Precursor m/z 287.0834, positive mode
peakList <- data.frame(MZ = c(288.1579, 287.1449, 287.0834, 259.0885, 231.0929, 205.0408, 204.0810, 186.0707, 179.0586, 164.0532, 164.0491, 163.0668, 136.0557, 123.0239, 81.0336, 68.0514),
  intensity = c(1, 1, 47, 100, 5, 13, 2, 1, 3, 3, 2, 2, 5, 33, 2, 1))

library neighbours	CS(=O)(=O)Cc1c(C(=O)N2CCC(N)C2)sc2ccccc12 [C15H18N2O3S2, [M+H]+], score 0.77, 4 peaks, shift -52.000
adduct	[M+H-NH3]+
neutral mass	303.1019
candidate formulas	C17H18ClNO2 (+0.2 ppm), C15H14FN3O3 (+2.5 ppm), C12H19Cl2N5 (+3.0 ppm), C10H12F3N7O (-9.5 ppm); 46 CHNOPSFCl formulas within 10 ppm
formula	C15H14FN3O3
neutral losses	CO (carbon monoxide) to 259.0885
rdbe	10
smiles	c1(-c2cccc(F)c2)cc(NC(=O)C2CCC2C(N)=O)no1
instrument	Bruker timsTOF Pro 2
collision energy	20 eV
ccs	161.8
